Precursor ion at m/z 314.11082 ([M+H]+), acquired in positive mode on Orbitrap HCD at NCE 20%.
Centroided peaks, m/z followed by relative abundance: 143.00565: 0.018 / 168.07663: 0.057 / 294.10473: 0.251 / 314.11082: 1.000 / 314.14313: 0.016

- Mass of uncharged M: 313.1038
- Annotated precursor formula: C14H15F3N3O2+
- Annotated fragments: 294.10473 C14H14F2N3O2+, 168.07663 C7H10N3O2+
- Ion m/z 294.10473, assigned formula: C14H14F2N3O2+
- Observed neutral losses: FH (hydrogen fluoride) to 294.10473
- Elemental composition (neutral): C14H14F3N3O2
- Total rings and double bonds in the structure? 8
- functional_groups: benzene ring; pyrimidine; trifluoromethyl
- Proposed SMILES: Cn1c(NCc2cccc(C(F)(F)F)c2)cc(=O)n(C)c1=O
